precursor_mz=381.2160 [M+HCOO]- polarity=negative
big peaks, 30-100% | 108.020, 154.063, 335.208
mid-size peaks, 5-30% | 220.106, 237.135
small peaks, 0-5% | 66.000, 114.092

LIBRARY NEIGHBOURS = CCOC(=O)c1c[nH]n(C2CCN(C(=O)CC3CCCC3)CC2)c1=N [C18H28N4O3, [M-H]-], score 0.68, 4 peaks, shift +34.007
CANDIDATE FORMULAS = C17H28N4O3 (+4.9 ppm), C17H36O2S2 (+6.3 ppm), C12H29ClN8O (+7.5 ppm); 17 CHNOPSFCl formulas within 10 ppm
FORMULA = C17H28N4O3
PRECURSOR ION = C18H29N4O5-
NEUTRAL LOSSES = CH2O2 (formic acid from the adduct) to 335.208
SMILES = CCOC(=O)c1cnn(C2CCN(C(=O)CCC(C)C)CC2)c1N
INSTRUMENT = Bruker timsTOF Pro 2
COLLISION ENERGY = 20/40/60 eV combined
CCS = 203.9
